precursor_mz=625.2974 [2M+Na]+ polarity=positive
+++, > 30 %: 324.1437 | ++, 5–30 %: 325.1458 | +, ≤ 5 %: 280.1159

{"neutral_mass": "301.1539", "formula": "C15H19N5O2", "precursor_ion": "C30H38N10NaO4+", "instrument": "Bruker timsTOF Pro 2", "collision_energy": "60 eV", "ccs": "250.5"}
